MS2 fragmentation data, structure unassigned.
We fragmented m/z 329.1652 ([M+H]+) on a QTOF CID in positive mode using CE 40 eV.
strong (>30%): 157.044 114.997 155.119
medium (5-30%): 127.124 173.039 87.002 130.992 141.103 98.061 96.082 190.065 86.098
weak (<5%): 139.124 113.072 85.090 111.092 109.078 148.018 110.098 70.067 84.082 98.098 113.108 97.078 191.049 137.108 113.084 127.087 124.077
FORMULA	C14H24N4O3S
GROUPS	lactam, sulfonamide, piperazine, imidazole
SMILES	CC1C(C)N(S(=O)(=O)c2cn(C(C)C)cn2)C(C)C(=O)N1C
